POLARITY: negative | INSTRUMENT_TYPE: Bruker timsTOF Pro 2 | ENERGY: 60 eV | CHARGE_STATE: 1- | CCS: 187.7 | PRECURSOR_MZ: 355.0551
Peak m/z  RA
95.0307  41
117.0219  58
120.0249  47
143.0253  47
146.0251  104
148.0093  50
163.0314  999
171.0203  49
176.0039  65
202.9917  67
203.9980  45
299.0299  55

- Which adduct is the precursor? [M-H]-
- Calculate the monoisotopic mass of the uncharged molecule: 356.0631
- What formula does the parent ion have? C18H12FN2O3S-
- Peak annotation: 299.0299 C15H8FN2O2S-, 202.9917 C9H3N2O2S-, 176.0039 C8H4N2OS-, 120.0249 C7H3FN-, 117.0219 C7H3NO-
- Interpret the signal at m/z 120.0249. C7H3FN-
- Identify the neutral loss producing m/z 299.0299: C3H4O
- Formula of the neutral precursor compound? C18H13FN2O3S
- In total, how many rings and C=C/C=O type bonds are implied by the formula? 13
- Groups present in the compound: amide, benzene ring, thiazole, aryl fluoride
- Putative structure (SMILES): O=C(Nc1nc(-c2ccc3c(c2)OCCO3)cs1)c1ccc(F)cc1
- Library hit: N-[4-(2,3-dihydro-1,4-benzodioxin-6-yl)-1,3-thiazol-2-yl]-4-fluorobenzamide
